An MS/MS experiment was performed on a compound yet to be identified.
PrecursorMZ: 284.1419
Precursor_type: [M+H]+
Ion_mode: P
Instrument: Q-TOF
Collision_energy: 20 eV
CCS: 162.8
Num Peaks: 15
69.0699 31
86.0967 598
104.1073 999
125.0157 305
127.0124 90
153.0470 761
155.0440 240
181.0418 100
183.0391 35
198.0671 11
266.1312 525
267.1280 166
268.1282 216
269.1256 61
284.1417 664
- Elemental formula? C15H22ClNO2
- Which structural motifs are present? amide; alcohol; benzene ring; aryl chloride
- Can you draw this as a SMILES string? CC(Cc1cccc(Cl)c1)C(=O)NCC(C)(C)CO
- Title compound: 3-(3-chlorophenyl)-N-(3-hydroxy-2,2-dimethylpropyl)-2-methylpropanamide
